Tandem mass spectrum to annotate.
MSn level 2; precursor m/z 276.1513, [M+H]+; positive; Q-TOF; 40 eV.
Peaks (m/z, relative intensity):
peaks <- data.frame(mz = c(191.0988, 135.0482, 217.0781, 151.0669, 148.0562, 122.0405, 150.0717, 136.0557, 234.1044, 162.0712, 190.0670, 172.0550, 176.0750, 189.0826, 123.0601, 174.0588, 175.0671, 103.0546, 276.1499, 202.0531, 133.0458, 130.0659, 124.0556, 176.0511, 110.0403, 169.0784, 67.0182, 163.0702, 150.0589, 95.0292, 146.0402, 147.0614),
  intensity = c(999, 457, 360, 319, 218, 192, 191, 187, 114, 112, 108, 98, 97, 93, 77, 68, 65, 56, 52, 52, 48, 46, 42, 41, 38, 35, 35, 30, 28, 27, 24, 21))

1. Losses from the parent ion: C3H6 (propene) to 234.1044
2. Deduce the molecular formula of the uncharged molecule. C15H18FN3O
3. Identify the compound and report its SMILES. c1(-n2nc(C)c(C(=O)NC(C)C)c2C)ccc(F)cc1
